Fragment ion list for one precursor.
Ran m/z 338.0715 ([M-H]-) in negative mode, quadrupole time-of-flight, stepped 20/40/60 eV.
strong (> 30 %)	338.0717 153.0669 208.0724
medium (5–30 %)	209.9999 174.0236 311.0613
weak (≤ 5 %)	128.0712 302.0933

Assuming [M-H]-, what neutral mass results? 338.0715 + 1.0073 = 339.0788 Da.
Accurate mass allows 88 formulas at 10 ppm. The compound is C15H15ClFN3O3 (+0.5 ppm, 9 rings plus double bonds).
My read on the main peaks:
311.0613 C14H13ClFN2O3-, loss of hydrogen cyanide (CHN)
208.0724 C9H10N3O3-, loss of C6H4ClF
153.0669 C7H9N2O2-, loss of C8H5ClFNO
Pieces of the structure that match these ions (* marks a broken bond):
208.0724 *C(=O)NCc1nnc(C2CCCOC2)o1
153.0669 *c1nnc(C2CCCOC2)o1
Hence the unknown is O=C(NCc1nnc(C2CCCOC2)o1)c1ccc(F)cc1Cl, corresponding to C15H15ClFN3O3.
